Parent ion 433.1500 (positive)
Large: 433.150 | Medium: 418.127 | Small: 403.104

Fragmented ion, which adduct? [M+H]+
Q: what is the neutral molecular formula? C22H24O9
Main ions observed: 418.127 C21H22O9+, 403.104 C20H19O9+
Origin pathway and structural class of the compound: Shikimates and Phenylpropanoids; Flavonoids; Flavonols
Inferred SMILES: COc1cc(-c2oc3c(OC)c(OC)cc(OC)c3c(=O)c2OC)cc(OC)c1OC
Which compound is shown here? Hibiscetin heptamethyl ether
Most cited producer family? Rutaceae
Instrument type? Orbitrap ID-X
Energy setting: 20% (normalized)
